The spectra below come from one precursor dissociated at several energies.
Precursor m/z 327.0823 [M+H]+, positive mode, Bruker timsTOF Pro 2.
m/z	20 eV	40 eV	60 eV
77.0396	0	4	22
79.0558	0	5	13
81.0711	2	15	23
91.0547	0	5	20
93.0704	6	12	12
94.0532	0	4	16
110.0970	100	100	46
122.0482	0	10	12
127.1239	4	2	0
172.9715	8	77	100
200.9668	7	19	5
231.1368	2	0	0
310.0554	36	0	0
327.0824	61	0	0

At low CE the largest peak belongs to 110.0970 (C7H12N+); by high CE, 172.9715 (C5H6BrN2+) is largest.
What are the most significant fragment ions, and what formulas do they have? 310.0554 C13H17BrN3O+, 200.9668 C6H6BrN2O+, 172.9715 C5H6BrN2+, 122.0482 C6H6N2O+, 110.0970 C7H12N+, 94.0532 C5H6N2+, 93.0704 C7H9+, 91.0547 C7H7+. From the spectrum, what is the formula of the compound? C13H19BrN4O. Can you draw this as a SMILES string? Cn1ncc(Br)c1CC(=O)N1CC(N)C2(CCC2)C1.
